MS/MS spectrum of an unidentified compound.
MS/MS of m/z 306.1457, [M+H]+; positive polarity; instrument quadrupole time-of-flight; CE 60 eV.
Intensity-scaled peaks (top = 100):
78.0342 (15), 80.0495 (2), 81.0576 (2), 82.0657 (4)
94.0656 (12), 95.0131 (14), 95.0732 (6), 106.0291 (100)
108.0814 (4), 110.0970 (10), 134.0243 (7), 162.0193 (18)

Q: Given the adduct [M+H]+, what is the neutral mass? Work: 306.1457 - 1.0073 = 305.1384 Da.
27 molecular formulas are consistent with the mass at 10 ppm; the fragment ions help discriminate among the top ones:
C15H19N3O4 +2.8 ppm, 100%
C13H21F2N3OS +3.6 ppm, 89%
C9H20N7O3P +6.2 ppm, 87%
C15H19N3O4 accounts for m/z 134.0243 as C7H4NO2+, something the runner-up C13H21F2N3OS cannot do.
Preferred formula C15H19N3O4 -- +2.8 ppm, RDBE 8, strongest fragment support.
My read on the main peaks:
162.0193 C8H4NO3+, loss of C7H16N2O
134.0243 C7H4NO2+, loss of C8H16N2O2
110.0970 C7H12N+, loss of C8H8N2O4
106.0291 C6H4NO+, loss of C9H16N2O3
95.0732 C6H9N+, loss of C9H11N2O4
95.0131 C5H3O2+, loss of C10H17N3O2
94.0656 C6H8N+, loss of C9H12N2O4
82.0657 C5H8N+, loss of C10H12N2O4
78.0342 C5H4N+, loss of C10H16N2O4
Solution: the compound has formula C15H19N3O4 and SMILES CN1CCC(O)(CNC(=O)c2ncoc2-c2ccco2)CC1.
